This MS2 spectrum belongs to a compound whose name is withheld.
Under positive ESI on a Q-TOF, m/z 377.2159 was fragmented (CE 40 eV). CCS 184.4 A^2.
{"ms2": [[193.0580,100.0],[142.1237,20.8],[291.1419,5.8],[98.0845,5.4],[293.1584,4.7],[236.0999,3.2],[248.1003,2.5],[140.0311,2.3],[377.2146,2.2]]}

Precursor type [M+H]+; M(neutral) = 377.2159 - 1.0073 = 376.2086 Da.
Elemental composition C20H26F2N4O (+3.1 ppm, RDBE 9), picked from 47 formulas within 10 ppm.
Product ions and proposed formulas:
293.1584 C15H19F2N4+, loss of C5H8O
291.1419 C15H17F2N4+, loss of C5H10O
236.0999 C12H12F2N3+, loss of C8H15NO
193.0580 C10H7F2N2+, loss of C10H20N2O
142.1237 C8H16NO+, loss of C12H11F2N3
98.0845 C5H10N2+, loss of C15H17F2N2O
Cleaved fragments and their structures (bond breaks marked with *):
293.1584 *N1CCCN(Cc2ccn(-c3c(F)cccc3F)n2)CC1
291.1419 *N1CCCN(Cc2ccn(-c3c(F)cccc3F)n2)CC1
193.0580 *Cc1ccn(-c2c(F)cccc2F)n1
98.0845 *N1CCCN(*)CC1
Solution: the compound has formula C20H26F2N4O and SMILES CC(C)(C)C(=O)N1CCCN(Cc2ccn(-c3c(F)cccc3F)n2)CC1.
